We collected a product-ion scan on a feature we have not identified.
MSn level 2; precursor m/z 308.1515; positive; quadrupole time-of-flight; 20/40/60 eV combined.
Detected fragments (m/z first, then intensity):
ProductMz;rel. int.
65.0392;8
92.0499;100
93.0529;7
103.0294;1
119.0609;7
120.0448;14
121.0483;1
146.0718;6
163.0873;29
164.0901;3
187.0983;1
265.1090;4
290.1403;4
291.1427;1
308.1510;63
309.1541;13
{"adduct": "[M+H]+", "neutral_mass": "307.1433", "precursor_ion": "C17H18N5O+", "fragments": "163.0873 C9H11N2O+; 146.0718 C8H8N3+; 120.0448 C7H6NO+; 119.0609 C7H7N2+; 92.0499 C6H6N+", "formula": "C17H17N5O", "rdbe": "12", "groups": "amide; nitrile; pyridine; piperazine", "smiles": "Cc1cccc(C(=O)N2CCN(c3cc(C#N)ccn3)CC2)n1"}
